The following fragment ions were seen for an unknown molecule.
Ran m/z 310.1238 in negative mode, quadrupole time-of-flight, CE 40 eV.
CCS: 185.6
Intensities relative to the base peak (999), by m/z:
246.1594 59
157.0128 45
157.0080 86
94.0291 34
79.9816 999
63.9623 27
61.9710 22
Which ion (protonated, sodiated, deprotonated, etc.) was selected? [M-H]-
Fragment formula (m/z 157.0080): C5H5N2O2S-
Neutral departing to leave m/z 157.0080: C9H15NO
Deduce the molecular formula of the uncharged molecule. C14H21N3O3S
Functional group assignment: amide, sulfonamide, pyridine
Proposed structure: CC1(C)C(CNC(=O)c2ccnc(S(N)(=O)=O)c2)C1(C)C
